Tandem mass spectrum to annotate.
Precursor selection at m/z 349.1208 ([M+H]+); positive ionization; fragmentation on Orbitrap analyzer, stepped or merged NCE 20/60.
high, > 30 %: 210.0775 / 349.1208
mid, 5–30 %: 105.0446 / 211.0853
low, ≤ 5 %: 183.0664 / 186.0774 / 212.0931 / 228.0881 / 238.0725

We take [M+H]+, so the intact neutral weighs 349.1208 - 1.0073 = 348.1135 Da.
Accurate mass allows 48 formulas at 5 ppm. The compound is C18H13FN6O (+0.1 ppm, 15 rings plus double bonds).
Given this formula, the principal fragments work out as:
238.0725 C12H8N5O+, loss of C6H6FN
212.0931 C11H10N5+, loss of C7H4FNO
210.0775 C11H8N5+, loss of C7H6FNO
Substructure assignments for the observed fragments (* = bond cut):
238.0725 *C(=O)c1cnc2nc(-c3cccnc3)nn2c1C
212.0931 *c1cnc2nc(-c3cccnc3)nn2c1C
210.0775 *c1cnc2nc(-c3cccnc3)nn2c1C
Compound: Cc1c(C(=O)Nc2ccc(F)cc2)cnc2nc(-c3cccnc3)nn12; Formula: C18H13FN6O
